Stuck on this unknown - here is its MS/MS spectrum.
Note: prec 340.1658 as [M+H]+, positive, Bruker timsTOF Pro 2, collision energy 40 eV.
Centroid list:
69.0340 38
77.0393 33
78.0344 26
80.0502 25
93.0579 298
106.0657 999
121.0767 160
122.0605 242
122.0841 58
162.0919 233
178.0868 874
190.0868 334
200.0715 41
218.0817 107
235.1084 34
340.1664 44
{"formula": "C19H21N3O3", "groups": "amide, lactam, benzene ring, pyridine", "smiles": "CC(NC(=O)COc1cccc(N2CCCC2=O)c1)c1ccncc1"}
